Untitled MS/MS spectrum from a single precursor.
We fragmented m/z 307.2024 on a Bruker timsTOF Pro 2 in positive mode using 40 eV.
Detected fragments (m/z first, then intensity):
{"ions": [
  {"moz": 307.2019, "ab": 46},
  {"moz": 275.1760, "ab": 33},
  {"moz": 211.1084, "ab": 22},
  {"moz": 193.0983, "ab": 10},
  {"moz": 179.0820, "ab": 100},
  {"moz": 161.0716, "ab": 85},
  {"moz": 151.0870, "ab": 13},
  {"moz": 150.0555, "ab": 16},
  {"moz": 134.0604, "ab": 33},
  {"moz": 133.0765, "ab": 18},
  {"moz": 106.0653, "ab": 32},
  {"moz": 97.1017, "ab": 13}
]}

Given [M+H]+, one obtains M = 307.2024 - 1.0073 = 306.1951 Da.
There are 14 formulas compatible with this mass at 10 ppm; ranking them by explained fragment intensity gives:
C17H26N2O3 +2.6 ppm, 100%
C10H26N8OS +0.3 ppm, 52%
C12H27ClN6O +5.3 ppm, 52%
C11H27N6O2P +5.9 ppm, 18%
Top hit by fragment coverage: C17H26N2O3 [+2.6 ppm, RDBE 6]
Assign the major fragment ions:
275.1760 C16H23N2O2+, loss of methanol (CH4O)
211.1084 C10H15N2O3+, loss of C7H12
179.0820 C9H11N2O2+, loss of C8H16O
161.0716 C9H9N2O+, loss of C8H18O2
134.0604 C8H8NO+, loss of C9H19NO2
133.0765 C8H9N2+, loss of C9H18O3
106.0653 C7H8N+, loss of C10H19NO3
Result: methyl 5-[1-(cyclohexylmethyl)piperidin-4-yl]-1,3-oxazole-4-carboxylate | C17H26N2O3 | COC(=O)c1ncoc1C1CCN(CC2CCCCC2)CC1
